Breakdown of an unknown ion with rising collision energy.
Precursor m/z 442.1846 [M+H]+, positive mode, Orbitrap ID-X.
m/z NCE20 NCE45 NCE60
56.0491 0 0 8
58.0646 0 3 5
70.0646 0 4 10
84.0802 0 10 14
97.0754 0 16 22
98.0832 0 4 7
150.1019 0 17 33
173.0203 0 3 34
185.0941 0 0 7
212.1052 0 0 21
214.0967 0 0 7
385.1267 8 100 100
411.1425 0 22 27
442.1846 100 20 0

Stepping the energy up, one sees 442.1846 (C23H23F3N5O+) lose its lead to 385.1267 (C20H16F3N4O+).
Q: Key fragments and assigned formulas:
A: 411.1425 C22H18F3N4O+; 385.1267 C20H16F3N4O+; 212.1052 C12H12N4+; 173.0203 C8H4F3O+; 150.1019 C8H12N3+; 97.0754 C5H9N2+; 84.0802 C5H10N+
Q: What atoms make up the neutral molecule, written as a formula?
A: C23H22F3N5O
Q: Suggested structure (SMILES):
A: CN1CCN(c2ccc(-c3cccc(NC(=O)c4ccc(C(F)(F)F)cc4)c3)nn2)CC1
